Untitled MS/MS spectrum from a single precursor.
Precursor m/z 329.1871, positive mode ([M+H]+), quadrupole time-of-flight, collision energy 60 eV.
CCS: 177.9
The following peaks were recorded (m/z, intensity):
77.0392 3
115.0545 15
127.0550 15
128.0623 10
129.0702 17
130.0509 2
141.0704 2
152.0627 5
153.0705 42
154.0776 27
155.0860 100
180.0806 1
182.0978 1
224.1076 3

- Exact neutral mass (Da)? 328.1787
- Which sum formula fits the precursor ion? C19H25N2O3+
- MS2 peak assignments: 155.0860 C12H11+; 154.0776 C12H10+; 153.0705 C12H9+; 152.0627 C12H8+; 129.0702 C10H9+; 128.0623 C10H8+; 127.0550 C10H7+; 77.0392 C6H5+
- State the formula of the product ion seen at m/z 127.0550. C10H7+
- Determine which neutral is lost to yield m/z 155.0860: C7H14N2O3
- Indicative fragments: 77.0392 = phenyl
- Suggest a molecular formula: C19H24N2O3
- How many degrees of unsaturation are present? 9
- What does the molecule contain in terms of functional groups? carboxylic acid; amide; tertiary amine; benzene ring
- Propose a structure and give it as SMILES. CC(C(=O)N(CCN(C)C)CC(=O)O)c1ccc2ccccc2c1
